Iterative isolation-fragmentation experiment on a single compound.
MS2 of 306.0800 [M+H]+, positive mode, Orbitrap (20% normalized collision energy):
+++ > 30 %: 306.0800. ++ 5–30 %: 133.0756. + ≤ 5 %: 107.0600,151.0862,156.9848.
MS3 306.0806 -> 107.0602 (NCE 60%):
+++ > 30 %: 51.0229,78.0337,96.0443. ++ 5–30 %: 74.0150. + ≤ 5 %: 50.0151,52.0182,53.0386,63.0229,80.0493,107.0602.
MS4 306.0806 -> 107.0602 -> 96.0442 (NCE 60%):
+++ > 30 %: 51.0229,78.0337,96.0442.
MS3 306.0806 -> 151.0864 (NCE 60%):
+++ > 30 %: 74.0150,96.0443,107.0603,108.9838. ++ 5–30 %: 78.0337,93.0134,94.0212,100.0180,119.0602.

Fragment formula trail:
C15H14ClFN3O+ -(C9H7ClFNO)-> C6H7N2+
{"formula": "C15H13ClFN3O", "smiles": "C(=O)(NC1CN(c2ccccn2)C1)c1ccc(F)cc1Cl"}
